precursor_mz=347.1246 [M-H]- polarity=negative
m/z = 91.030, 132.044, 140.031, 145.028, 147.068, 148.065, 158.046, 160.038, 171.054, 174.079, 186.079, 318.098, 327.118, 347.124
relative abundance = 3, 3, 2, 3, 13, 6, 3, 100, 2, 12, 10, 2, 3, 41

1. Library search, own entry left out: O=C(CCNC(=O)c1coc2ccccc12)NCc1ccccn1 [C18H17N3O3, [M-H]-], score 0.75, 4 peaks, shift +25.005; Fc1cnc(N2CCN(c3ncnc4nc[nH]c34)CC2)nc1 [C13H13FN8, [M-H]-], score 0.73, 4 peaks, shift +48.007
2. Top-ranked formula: C16H15F3N6
3. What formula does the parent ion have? C16H14F3N6-
4. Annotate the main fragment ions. 186.079 C9H8N5-; 174.079 C8H8N5-; 160.038 C7H5F3N-; 148.065 C6H6N5-; 147.068 C7H7N4-
5. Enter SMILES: Cn1ncc2c(NC3CN(c4ccc(C(F)(F)F)cc4)C3)ncnc21
6. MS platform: Bruker timsTOF Pro 2
7. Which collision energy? 20/40/60 eV combined
8. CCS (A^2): 182.9
